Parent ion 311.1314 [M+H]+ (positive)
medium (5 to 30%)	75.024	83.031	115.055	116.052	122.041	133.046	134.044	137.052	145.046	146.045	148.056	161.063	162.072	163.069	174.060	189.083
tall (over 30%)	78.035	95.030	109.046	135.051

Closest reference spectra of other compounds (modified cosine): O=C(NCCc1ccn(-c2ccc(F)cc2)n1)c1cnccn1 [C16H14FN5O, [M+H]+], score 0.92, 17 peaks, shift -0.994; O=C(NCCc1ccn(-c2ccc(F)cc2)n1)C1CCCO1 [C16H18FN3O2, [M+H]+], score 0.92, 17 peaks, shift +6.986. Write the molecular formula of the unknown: C17H15FN4O. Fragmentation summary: 189.083 C11H10FN2+; 174.060 C10H7FN2+; 163.069 C9H8FN2+; 109.046 C7H6F+; 95.030 C6H4F+. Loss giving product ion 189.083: C6H6N2O. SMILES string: c1(F)ccc(-n2ccc(CCNC(=O)c3ccccn3)n2)cc1. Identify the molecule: N-{2-[1-(4-fluorophenyl)-1H-pyrazol-3-yl]ethyl}pyridine-2-carboxamide. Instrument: Bruker timsTOF Pro 2. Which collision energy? 60 eV.
